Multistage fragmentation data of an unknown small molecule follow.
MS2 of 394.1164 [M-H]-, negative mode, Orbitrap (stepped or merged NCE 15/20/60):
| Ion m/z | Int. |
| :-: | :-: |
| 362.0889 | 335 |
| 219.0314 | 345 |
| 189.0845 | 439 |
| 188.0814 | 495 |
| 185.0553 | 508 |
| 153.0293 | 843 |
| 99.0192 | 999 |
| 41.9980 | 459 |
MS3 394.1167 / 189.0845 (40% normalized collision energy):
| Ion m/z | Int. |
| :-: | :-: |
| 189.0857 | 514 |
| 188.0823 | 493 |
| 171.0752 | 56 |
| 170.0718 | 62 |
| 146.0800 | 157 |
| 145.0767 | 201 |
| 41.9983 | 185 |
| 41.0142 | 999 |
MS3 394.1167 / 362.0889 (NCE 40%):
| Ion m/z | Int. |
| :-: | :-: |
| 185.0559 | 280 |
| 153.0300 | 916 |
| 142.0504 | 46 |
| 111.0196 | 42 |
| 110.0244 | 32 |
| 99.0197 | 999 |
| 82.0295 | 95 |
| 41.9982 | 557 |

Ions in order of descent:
C18H21ClN3O5-, minus CH4O gives C17H17ClN3O4-
Elemental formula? C18H22ClN3O5. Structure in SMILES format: COC(=O)CCC(NC(=O)NCCc1c[nH]c2ccc(Cl)cc12)C(=O)OC.
